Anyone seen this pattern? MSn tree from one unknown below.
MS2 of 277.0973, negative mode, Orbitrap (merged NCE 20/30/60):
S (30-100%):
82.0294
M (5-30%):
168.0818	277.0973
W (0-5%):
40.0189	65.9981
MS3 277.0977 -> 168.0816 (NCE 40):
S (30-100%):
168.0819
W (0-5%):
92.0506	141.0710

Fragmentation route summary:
C17H13N2O2- -(C5H3NO2)-> C12H10N-
Question: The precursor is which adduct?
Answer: [M-H]-
Question: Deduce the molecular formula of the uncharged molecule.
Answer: C17H14N2O2
Question: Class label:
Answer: Benzenoids > Benzene and substituted derivatives > Biphenyls and derivatives
Question: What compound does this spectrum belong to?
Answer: hDHODH-IN-1
Question: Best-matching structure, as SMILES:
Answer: CC(O)=C(C#N)C(=O)Nc1ccc(-c2ccccc2)cc1
